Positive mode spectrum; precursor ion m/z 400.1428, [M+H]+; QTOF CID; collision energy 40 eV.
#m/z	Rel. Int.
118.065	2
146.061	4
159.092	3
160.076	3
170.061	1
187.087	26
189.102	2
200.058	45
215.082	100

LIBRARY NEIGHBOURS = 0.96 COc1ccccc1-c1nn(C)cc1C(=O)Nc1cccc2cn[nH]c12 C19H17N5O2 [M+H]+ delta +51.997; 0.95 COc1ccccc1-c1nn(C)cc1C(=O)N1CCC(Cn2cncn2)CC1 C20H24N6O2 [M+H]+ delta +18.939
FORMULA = C21H22ClN3O3
FRAGMENTS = 215.082 C12H11N2O2+, 187.087 C11H11N2O+, 159.092 C10H11N2+, 146.061 C9H8NO+
SMILES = COc1ccccc1-c1nn(C)cc1C(=O)NCC(OC)c1ccccc1Cl
